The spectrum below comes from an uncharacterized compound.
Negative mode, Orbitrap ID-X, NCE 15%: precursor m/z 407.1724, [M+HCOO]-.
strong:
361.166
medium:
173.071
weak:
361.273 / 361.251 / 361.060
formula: C21H22N4O2
smiles: Cn1c(=O)ccc2ccc(NC(=O)NCCN3CCc4ccccc43)cc21
